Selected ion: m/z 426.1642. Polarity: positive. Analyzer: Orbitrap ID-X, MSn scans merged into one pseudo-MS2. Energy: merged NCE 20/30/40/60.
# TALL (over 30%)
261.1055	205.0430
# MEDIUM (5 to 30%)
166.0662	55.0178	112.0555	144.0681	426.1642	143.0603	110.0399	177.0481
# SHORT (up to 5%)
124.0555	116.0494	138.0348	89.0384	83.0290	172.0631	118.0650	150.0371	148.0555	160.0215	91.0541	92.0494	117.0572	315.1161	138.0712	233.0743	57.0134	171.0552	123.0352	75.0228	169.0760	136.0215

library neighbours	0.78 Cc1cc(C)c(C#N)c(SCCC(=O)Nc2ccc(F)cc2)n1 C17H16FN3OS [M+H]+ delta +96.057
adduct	[M+H]+
formula	C23H24FN3O2S
fragments	261.1055 C14H17N2OS+; 205.0430 C10H9N2OS+; 166.0662 C9H9FNO+; 112.0555 C6H7FN+; 55.0178 C3H3O+
smiles	C(CC(=O)Nc1ccc(F)cc1)Sc1nc2c(c(CC)c1C#N)C(=O)CC(C)(C)C2
